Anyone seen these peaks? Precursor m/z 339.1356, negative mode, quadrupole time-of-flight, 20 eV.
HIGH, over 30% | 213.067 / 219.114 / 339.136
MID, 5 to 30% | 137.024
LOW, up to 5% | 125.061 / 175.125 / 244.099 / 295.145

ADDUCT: [M-H]-
PRECURSOR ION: C19H19N2O4-
FRAGMENTS: 244.099 C14H14NO3-; 213.067 C12H9N2O2-; 137.024 C7H5O3-
FORMULA: C19H20N2O4
RDBE: 11
GROUPS: carboxylic acid; amide; benzene ring; pyridine
SMILES: O=C(NC1CCC(C(=O)O)CC1)c1ccccc1Oc1cccnc1
NAME: 4-[2-(pyridin-3-yloxy)benzamido]cyclohexane-1-carboxylic acid
